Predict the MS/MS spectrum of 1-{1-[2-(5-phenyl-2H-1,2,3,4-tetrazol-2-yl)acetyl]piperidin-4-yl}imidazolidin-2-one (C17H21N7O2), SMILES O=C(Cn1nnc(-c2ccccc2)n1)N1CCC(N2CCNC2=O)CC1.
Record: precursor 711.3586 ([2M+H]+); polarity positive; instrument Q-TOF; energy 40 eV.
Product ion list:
328.178 (1.00); 225.135 (0.08); 356.183 (0.08) "C17H22N7O2+"; 194.130 (0.07) "C10H16N3O+"; 196.109 (0.02) "C9H14N3O2+"; 121.077 (0.02) "C7H9N2+"; 108.082 (0.02) "C7H10N+"
